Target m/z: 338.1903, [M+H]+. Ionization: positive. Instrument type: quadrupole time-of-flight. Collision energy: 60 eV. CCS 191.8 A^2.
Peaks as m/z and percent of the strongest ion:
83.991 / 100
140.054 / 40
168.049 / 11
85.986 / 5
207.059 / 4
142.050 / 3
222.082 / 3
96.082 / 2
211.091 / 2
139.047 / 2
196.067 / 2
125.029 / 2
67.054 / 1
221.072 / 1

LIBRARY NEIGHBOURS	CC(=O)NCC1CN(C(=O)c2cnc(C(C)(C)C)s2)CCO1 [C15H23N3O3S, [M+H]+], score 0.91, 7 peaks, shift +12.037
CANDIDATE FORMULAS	C17H27N3O2S (+1.9 ppm), C14H25F2N3O4 (+5.1 ppm), C17H24FN3O3 (+8.5 ppm); 29 CHNOPSFCl formulas within 10 ppm
FORMULA	C17H27N3O2S
NAME	2-[4-(2-tert-butyl-1,3-thiazole-5-carbonyl)piperazin-1-yl]cyclopentan-1-ol
SMILES	CC(C)(C)c1ncc(C(=O)N2CCN(C3CCCC3O)CC2)s1
